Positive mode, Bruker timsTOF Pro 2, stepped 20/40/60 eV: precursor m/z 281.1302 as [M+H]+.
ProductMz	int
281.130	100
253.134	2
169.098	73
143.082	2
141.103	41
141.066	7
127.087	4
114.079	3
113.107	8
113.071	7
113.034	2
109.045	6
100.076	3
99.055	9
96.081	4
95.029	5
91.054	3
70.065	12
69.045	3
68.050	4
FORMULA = C14H17FN2O3
SMILES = CCN1CCN(CCOc2ccc(F)cc2)C(=O)C1=O
